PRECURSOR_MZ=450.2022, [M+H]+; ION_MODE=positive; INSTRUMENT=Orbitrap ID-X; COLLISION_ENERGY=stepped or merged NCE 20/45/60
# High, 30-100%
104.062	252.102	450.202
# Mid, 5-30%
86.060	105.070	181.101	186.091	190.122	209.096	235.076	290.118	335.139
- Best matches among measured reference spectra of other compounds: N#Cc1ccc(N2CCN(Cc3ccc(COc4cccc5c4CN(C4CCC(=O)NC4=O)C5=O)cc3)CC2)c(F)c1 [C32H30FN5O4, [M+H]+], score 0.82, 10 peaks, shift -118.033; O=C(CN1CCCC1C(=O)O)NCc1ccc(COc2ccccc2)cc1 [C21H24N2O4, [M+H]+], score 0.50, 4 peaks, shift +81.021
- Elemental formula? C25H27N3O5
- Fragmentation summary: 252.102 C16H14NO2+; 235.076 C16H11O2+; 209.096 C15H13O+; 186.091 C12H12NO+; 104.062 C8H8+
- How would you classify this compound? Organoheterocyclic compounds > Isoindoles and derivatives
- Deduced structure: O=C1CCC(N2Cc3c(OCc4ccc(CN5CCOCC5)cc4)cccc3C2=O)C(=O)N1
- Name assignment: Iberdomide
